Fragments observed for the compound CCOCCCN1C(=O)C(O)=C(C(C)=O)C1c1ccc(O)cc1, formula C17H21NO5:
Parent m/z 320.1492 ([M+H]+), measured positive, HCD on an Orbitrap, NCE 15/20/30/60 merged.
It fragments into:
strong (> 30 %) | 274.1078 [C15H16NO4+] 147.0437 [C9H7O2+]
medium (5–30 %) | 202.0860 [C12H12NO2+] 320.1489 [C17H22NO5+] 119.0487 [C8H7O+] 231.0891 [C13H13NO3+] 189.0544 [C11H9O3+] 232.0968 [C13H14NO3+] 104.1065 [C5H14NO+] 43.0177 [C2H3O+]
weak (≤ 5 %) | 278.1392 [C15H20NO4+] 58.0648 [C3H8N+]
